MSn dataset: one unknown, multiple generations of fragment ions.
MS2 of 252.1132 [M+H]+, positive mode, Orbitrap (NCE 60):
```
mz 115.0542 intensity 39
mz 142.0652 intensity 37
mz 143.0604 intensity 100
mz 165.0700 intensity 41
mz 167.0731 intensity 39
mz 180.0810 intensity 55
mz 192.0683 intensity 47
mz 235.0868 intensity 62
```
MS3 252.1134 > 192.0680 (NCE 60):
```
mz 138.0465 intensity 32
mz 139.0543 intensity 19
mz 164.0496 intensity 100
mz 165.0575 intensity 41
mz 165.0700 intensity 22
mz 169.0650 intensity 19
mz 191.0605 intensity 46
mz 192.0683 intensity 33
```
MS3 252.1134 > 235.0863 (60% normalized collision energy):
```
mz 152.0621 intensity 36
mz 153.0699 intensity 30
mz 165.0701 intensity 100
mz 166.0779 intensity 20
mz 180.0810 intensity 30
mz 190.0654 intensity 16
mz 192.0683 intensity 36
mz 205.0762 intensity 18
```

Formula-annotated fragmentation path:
C15H14N3O+ -(C2H6NO)-> C13H8N2+
C15H14N3O+ -(H3N)-> C15H11N2O+
{"formula": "C15H13N3O", "smiles": "Cc1ccc(-c2cc(-c3ccco3)nc(N)n2)cc1"}
